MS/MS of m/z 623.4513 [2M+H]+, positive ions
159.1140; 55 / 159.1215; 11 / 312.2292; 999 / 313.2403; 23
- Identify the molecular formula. C16H29N3O3
- Structure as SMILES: C1CN(C(=O)OCC)CCN1C(=O)NC1CCC(C)CC1C
- Instrument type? Bruker timsTOF Pro 2
- Collision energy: 20 eV
- Collision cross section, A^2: 267.7
